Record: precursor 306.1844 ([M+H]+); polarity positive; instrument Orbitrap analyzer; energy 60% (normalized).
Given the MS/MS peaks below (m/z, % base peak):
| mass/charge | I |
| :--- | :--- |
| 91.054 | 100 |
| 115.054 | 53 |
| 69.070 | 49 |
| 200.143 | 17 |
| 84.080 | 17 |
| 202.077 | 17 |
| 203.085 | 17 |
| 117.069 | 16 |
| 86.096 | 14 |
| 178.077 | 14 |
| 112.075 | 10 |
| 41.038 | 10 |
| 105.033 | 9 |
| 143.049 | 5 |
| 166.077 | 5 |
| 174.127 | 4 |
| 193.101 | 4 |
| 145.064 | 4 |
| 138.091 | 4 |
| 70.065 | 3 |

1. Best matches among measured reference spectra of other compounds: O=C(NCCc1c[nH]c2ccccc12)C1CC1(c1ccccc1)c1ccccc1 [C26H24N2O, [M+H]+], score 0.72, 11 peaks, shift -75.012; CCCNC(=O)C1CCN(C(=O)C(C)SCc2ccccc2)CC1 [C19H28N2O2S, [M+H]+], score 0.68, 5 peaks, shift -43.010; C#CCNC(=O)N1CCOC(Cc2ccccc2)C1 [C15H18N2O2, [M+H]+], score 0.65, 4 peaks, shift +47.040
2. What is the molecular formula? C21H23NO
3. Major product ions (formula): 203.085 C16H11+, 202.077 C16H10+, 200.143 C14H18N+, 117.069 C9H9+, 115.054 C9H7+, 91.054 C7H7+, 84.080 C5H10N+, 69.070 C5H9+
4. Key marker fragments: 84.080 = tetrahydropyridinium (piperidine type)
5. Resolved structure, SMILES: c1cccc(C2(c3ccccc3)CC2C(=O)N2CCCCC2)c1
6. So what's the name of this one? 1-[(2,2-diphenylcyclopropyl)carbonyl]piperidine
